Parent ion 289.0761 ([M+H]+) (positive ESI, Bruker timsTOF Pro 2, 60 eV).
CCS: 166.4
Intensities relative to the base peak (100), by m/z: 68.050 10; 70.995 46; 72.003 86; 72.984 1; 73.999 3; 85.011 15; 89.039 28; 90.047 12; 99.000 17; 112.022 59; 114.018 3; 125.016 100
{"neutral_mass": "288.0681", "precursor_ion": "C13H13N4O2S+", "formula": "C13H12N4O2S", "groups": "nitrile, thiazole, pyrimidine", "smiles": "Cc1csc(Cn2c(=O)c(C#N)cn(C3CC3)c2=O)n1"}
